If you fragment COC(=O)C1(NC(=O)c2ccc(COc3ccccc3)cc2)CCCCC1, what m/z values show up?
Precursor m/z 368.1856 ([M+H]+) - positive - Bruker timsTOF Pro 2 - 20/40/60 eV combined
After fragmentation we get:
89.0390	11
90.0468	54
118.0417	98
155.0858	3
165.0701	2
183.0807	8
211.0758	100
308.1650	50
336.1599	7
368.1854	4
CCS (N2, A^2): 196.5
